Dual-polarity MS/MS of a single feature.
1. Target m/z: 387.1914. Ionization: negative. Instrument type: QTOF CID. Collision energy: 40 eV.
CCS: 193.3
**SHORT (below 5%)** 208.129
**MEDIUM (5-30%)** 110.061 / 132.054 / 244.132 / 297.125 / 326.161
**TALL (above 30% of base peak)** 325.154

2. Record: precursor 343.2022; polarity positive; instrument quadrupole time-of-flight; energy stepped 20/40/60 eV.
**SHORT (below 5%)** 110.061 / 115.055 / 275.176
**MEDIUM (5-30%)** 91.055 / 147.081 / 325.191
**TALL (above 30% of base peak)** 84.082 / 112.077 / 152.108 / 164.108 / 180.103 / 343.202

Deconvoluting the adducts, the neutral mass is 342.1932 from 387.1914 as [M+HCOO]-; 342.1949 from 343.2022 as [M+H]+.
1. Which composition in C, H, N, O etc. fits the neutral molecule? C20H26N2O3
2. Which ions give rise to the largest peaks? from the [M+HCOO]- precursor, 326.161 C19H22N2O3-, 325.154 C19H21N2O3-, 297.125 C17H17N2O3-, 244.132 C15H18NO2-, 110.061 C6H8NO-
3. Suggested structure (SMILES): c1(OC)cccc(C2(NC(=O)C3CCCN(C(=O)C4CC4)C3)CC2)c1
